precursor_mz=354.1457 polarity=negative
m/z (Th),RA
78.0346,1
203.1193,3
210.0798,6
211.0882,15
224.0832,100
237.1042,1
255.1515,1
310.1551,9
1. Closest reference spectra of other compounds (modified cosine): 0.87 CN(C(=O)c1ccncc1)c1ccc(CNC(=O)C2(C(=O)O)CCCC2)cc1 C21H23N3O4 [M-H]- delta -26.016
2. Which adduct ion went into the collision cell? [M-H]-
3. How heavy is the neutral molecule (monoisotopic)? 355.1532
4. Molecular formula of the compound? C19H21N3O4
5. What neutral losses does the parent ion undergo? CO2 (carbon dioxide) to 310.1551
6. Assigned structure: CN(C(=O)c1ccncc1)c1ccc(CNC(=O)C(C)(C)C(=O)O)cc1
7. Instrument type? Bruker timsTOF Pro 2
8. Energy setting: 40 eV
9. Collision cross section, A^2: 196.2
